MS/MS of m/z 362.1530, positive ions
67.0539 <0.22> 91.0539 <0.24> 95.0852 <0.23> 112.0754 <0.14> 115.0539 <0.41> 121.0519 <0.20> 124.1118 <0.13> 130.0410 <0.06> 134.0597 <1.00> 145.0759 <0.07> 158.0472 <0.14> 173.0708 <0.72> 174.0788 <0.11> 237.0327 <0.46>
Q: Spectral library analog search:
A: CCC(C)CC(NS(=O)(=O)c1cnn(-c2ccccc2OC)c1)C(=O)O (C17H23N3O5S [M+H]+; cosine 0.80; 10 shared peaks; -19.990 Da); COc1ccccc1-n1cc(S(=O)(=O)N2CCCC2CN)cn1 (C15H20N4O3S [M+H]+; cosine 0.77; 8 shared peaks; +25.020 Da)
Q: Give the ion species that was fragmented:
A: [M+H]+
Q: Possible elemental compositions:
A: C18H23N3O3S (-0.8 ppm), C15H27ClF3NOS (+0.9 ppm), C21H19F4N (+1.0 ppm), C12H26Cl2FN5O2 (+2.7 ppm), C13H18F3N7O2 (-4.7 ppm); 37 CHNOPSFCl formulas within 5 ppm
Q: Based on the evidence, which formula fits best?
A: C18H23N3O3S
Q: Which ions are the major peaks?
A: 237.0327 C10H9N2O3S+; 174.0788 C10H10N2O+; 173.0708 C10H9N2O+; 158.0472 C9H6N2O+; 124.1118 C8H14N+; 95.0852 C7H11+; 91.0539 C7H7+; 67.0539 C5H7+
Q: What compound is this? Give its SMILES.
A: C1CCC2(CC1)CN(S(=O)(=O)c1cnn(-c3ccccc3OC)c1)C2
Q: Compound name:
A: 2-{[1-(2-methoxyphenyl)-1H-pyrazol-4-yl]sulfonyl}-2-azaspiro[3.5]nonane
Q: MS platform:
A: Orbitrap ID-X
Q: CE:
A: 45% (normalized)
